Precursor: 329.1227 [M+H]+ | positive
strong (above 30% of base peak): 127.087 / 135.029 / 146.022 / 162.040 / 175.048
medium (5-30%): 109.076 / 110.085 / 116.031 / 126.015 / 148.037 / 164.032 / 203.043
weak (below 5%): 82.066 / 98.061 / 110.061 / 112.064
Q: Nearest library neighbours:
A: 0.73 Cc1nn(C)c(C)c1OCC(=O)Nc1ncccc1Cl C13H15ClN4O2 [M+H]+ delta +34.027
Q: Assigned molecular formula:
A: C14H15F3N4O2
Q: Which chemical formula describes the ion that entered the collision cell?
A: C14H16F3N4O2+
Q: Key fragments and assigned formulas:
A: 175.048 C7H6F3N2+; 146.022 C6H3F3N+; 127.087 C6H11N2O+
Q: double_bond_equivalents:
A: 8
Q: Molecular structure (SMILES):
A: Cc1nn(C)c(C)c1OCC(=O)Nc1cc(C(F)(F)F)ccn1
Q: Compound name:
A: N-[4-(trifluoromethyl)pyridin-2-yl]-2-[(1,3,5-trimethyl-1H-pyrazol-4-yl)oxy]acetamide
Q: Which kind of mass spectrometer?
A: Bruker timsTOF Pro 2
Q: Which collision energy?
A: 60 eV
Q: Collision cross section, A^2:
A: 177.2
